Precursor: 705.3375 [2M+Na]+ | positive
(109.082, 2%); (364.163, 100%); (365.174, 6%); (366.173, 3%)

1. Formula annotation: C19H23N3O3
2. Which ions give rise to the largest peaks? 364.163 C19H23N3NaO3+
3. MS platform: Bruker timsTOF Pro 2
4. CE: stepped 20/40/60 eV
5. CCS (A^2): 255.6
